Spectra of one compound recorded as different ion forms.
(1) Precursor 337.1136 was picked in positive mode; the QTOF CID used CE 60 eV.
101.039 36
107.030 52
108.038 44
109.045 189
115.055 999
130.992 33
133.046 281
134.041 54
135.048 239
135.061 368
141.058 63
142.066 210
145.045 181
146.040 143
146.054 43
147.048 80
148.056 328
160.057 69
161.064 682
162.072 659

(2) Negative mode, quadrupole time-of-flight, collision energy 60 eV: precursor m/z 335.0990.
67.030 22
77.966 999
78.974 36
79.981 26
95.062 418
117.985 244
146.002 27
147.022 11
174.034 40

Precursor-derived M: 336.1063 from 337.1136 as [M+H]+; 336.1063 from 335.0990 as [M-H]-.
Question: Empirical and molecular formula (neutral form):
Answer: C15H17FN4O2S
Question: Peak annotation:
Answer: from the [M-H]- precursor, 174.034 C5H8N3O2S-; 95.062 C5H7N2-; 78.974 HNO2S-; 77.966 NO2S-
Question: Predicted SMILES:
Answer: CCn1cc(S(=O)(=O)NCCc2c[nH]c3ccc(F)cc23)cn1
Question: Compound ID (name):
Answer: 1-ethyl-N-[2-(5-fluoro-1H-indol-3-yl)ethyl]-1H-pyrazole-4-sulfonamide
